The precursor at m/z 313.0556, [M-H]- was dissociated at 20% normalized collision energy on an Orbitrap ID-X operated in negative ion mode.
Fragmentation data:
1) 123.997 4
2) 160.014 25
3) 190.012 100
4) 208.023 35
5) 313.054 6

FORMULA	C12H9F3N4O3
PRECURSOR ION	C12H8F3N4O3-
FRAGMENTS	190.012 C7H3F3NO2-; 160.014 C7H3F3O-
GROUPS	amide, nitro, benzene ring, pyrazole, trifluoromethyl
SMILES	Cn1ccc(NC(=O)c2ccc(C(F)(F)F)cc2[N+](=O)[O-])n1
